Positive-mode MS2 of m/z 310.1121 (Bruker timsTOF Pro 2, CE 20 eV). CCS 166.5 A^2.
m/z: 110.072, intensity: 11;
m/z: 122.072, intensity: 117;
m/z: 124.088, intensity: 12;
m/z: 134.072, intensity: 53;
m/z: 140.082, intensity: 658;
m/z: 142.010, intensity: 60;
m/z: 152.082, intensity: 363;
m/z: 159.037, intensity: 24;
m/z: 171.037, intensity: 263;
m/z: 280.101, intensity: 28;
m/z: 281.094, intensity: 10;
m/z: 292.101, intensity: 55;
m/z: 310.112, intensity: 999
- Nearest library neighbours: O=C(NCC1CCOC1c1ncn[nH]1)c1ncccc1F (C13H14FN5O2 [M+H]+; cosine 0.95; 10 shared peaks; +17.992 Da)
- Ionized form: [M+H]+
- Which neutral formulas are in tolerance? C13H13F2N5O2 (+3.5 ppm), C7H15F4N5O4 (-3.9 ppm), C14H22Cl2FNO (-4.6 ppm), C8H16FN7O3S (+9.3 ppm); 40 CHNOPSFCl formulas within 10 ppm
- Which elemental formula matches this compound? C13H13F2N5O2
- Formula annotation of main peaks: 292.101 C13H12F2N5O+; 171.037 C7H5F2N2O+; 142.010 C6H2F2NO+; 140.082 C6H10N3O+
- Library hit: 3,5-difluoro-N-{[(2S,3S)-2-(1H-1,2,4-triazol-5-yl)oxolan-3-yl]methyl}pyridine-2-carboxamide
- Assigned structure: O=C(NCC1CCOC1c1ncn[nH]1)c1ncc(F)cc1F
